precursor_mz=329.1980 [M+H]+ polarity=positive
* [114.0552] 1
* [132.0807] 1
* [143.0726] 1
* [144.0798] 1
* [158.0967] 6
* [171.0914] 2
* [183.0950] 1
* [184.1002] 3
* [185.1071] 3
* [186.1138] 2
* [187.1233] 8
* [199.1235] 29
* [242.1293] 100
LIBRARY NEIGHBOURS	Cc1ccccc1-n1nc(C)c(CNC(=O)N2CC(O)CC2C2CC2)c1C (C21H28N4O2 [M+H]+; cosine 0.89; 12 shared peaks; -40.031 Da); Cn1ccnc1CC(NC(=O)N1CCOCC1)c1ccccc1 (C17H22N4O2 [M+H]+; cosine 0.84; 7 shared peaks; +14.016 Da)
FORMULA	C18H24N4O2
RDBE	9
SMILES	C1CN(C(=O)NCc2c(C)nn(-c3ccccc3C)c2C)CCO1
INSTRUMENT	Bruker timsTOF Pro 2
COLLISION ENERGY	40 eV
CCS	182.6
